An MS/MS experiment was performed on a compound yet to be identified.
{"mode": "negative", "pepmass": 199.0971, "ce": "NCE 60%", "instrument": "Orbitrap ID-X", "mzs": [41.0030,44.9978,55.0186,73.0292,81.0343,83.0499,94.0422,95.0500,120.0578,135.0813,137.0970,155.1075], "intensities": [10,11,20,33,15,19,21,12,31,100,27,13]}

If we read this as [M-H]-, the neutral should be 199.0971 + 1.0073 = 200.1044 Da.
Formula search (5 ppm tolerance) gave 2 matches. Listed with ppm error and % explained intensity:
C10H16O4 -2.4 ppm, 100%
C11H17FS +4.4 ppm, 0%
m/z 135.0813 cannot arise from C11H17FS, but from C10H16O4 it is readily C9H11O-.
Since C10H16O4 explains more fragment intensity than any rival, it was chosen (-2.4 ppm, RDBE 3).
Consistent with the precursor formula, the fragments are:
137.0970 C9H13O-, loss of CH2O3
135.0813 C9H11O-, loss of CH4O3
120.0578 C8H8O-, loss of C2H7O3
94.0422 C6H6O-, loss of C4H9O3
73.0292 C3H5O2-, loss of C7H10O2
Pretty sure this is CC(CC=CCC(C)C(=O)O)C(=O)O - formula checks out as C10H16O4.
